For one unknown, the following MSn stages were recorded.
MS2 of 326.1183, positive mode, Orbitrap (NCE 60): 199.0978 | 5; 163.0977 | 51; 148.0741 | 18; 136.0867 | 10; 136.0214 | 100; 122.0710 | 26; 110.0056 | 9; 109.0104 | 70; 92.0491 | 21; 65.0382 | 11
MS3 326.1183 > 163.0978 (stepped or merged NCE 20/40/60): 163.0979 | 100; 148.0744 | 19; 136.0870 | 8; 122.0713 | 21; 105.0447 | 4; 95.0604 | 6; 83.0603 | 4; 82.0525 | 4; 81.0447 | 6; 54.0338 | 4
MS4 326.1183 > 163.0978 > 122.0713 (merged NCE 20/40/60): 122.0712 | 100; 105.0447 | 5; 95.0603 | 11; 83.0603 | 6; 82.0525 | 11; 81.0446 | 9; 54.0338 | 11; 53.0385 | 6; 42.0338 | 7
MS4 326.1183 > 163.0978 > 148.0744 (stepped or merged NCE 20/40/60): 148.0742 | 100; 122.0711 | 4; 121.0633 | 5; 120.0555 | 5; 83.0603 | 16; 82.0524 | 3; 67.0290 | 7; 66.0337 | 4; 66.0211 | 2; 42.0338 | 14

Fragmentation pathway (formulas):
C15H16N7S+ -(C7H5N3S)-> C8H11N4+ -(C2H3N)-> C6H8N3+
C15H16N7S+ -(C7H5N3S)-> C8H11N4+ -(CH3)-> C7H8N4+
- Precursor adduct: [M+H]+
- What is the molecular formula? C15H15N7S
- SMILES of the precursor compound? Cc1cc(NCc2cn(-c3cccs3)nn2)n2nc(C)cc2n1
